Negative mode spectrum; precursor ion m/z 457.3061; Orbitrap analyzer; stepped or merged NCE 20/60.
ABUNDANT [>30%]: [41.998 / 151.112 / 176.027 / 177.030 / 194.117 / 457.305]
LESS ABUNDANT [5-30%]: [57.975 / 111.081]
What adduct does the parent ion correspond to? [M-H]-
Candidate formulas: C23H46F3O3P (-0.6 ppm), C24H46ClF3O2 (-1.0 ppm), C27H42N2O4 (-2.4 ppm), C20H42N8O2S (-3.9 ppm); 28 CHNOPSFCl formulas within 5 ppm
Neutral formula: C27H42N2O4
SMILES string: CC12CCC(C(=O)NCCCCCNC(=O)C34CCC(C)(C(=O)C3)C4(C)C)(CC1=O)C2(C)C
